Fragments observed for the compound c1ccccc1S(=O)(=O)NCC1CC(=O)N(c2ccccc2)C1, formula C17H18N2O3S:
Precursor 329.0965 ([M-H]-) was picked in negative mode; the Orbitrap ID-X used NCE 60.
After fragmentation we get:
dominant [over 30%]	156.0116 92.0499 [C6H6N-]
intermediate [5 to 30%]	141.0008
minor [up to 5%]	79.9806 [H2NO2S-] 63.9619 [O2S-]
